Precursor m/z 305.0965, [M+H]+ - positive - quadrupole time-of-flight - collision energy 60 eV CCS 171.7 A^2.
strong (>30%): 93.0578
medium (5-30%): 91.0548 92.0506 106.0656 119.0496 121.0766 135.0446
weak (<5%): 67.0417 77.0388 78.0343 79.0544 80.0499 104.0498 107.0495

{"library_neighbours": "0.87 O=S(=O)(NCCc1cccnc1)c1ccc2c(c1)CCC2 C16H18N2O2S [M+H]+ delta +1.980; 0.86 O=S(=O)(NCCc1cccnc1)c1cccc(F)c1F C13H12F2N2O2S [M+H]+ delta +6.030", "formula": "C15H16N2O3S", "precursor_ion": "C15H17N2O3S+", "fragments": "121.0766 C7H9N2+; 119.0496 C8H7O+; 106.0656 C7H8N+; 93.0578 C6H7N+; 92.0506 C6H6N+; 91.0548 C7H7+; 78.0343 C5H4N+; 77.0388 C6H5+", "diagnostic_ions": "91.0548 = benzyl/tropylium; 77.0388 = phenyl", "smiles": "c1(S(=O)(=O)NCCc2cccnc2)ccc2c(c1)CCO2", "name": "N-[2-(pyridin-3-yl)ethyl]-2,3-dihydro-1-benzofuran-5-sulfonamide"}
